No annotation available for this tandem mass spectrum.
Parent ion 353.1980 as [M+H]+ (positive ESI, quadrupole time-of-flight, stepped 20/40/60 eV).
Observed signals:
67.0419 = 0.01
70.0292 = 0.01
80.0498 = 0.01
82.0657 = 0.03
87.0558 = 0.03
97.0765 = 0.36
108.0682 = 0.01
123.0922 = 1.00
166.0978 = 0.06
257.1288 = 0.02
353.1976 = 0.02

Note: [M+H]+ assumed; M = 353.1980 - 1.0073 = 352.1907 Da.
Of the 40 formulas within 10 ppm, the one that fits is C20H24N4O2 (+2.3 ppm, RDBE 11).
Assign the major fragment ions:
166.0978 C8H12N3O+, loss of C12H13NO
123.0922 C7H11N2+, loss of C13H14N2O2
97.0765 C5H9N2+, loss of C15H16N2O2
87.0558 C3H7N2O+, loss of C17H18N2O
Output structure c1(OCCNC(=O)NC(C)c2cnn(C)c2C)ccc2ccccc2c1, formula C20H24N4O2.
